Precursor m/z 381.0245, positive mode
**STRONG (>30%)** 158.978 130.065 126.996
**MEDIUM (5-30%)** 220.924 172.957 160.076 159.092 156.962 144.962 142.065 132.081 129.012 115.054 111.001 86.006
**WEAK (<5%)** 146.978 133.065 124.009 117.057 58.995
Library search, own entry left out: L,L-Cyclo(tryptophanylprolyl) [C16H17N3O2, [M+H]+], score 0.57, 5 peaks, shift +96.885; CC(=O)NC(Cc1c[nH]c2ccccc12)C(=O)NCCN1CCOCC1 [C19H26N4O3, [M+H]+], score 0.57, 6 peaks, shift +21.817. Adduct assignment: [M+H]+. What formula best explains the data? C15H13ClN4O2S2. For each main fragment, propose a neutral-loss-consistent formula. 158.978 C5H4ClN2S+; 142.065 C10H8N+; 130.065 C9H8N+. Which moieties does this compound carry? primary amine; benzene ring; indole; imidazole; thiazole; aryl chloride. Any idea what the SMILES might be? NCCc1cn(S(=O)(=O)c2c(Cl)nc3sccn23)c2ccccc12. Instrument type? Orbitrap ID-X. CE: NCE 60%.
